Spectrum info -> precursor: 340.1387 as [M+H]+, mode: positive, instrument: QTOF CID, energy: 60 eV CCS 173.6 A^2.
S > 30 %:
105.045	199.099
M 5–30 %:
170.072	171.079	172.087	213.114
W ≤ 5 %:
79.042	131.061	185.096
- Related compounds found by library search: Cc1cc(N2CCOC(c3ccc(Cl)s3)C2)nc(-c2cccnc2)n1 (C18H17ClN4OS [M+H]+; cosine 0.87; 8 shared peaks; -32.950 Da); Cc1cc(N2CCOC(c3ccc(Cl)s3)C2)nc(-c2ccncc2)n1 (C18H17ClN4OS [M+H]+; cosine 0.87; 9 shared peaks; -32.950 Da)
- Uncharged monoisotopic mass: 339.1307
- So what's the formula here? C15H16F3N5O
- Top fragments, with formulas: 172.087 C10H10N3+; 105.045 C6H5N2+
- From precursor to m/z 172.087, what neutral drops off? C5H7F3N2O
- What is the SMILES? Cc1cc(N(C)CC(=O)NCC(F)(F)F)nc(-c2ccncc2)n1
